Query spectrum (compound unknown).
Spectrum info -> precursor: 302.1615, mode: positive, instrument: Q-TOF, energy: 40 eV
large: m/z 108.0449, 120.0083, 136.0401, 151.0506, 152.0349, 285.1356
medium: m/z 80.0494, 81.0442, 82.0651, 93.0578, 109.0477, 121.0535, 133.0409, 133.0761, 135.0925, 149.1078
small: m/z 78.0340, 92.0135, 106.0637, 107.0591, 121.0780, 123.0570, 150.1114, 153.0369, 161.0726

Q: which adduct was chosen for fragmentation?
[M+H]+
Exact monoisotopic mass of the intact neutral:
301.1539
State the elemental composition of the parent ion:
C15H20N5O2+
Key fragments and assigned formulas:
151.0506 C7H7N2O2+; 120.0083 C6H2NO2+; 108.0449 C6H6NO+
Which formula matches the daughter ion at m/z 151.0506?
C7H7N2O2+
Name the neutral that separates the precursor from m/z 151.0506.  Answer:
C8H13N3
Neutral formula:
C15H19N5O2
Double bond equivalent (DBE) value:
9
Detected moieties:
amide; piperidine; pyrazole
Which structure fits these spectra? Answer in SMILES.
Cn1cc(C(N)=O)cc1C(=O)N1CCCCC1c1cc[nH]n1
